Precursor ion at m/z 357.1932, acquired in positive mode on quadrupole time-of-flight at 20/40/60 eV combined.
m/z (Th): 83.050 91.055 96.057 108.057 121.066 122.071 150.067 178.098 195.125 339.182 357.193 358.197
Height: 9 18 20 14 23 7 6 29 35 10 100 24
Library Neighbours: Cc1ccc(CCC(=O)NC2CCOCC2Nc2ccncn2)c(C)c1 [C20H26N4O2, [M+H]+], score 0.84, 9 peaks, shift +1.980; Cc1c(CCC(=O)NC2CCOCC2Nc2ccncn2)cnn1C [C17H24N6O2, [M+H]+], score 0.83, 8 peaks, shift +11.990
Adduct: [M+H]+
Formula: C19H24N4O3
Neutral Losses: H2O (water) to 339.182
Diagnostic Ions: 91.055 = benzyl/tropylium
Smiles: COc1ccccc1CCC(=O)NC1CCOCC1Nc1ccncn1
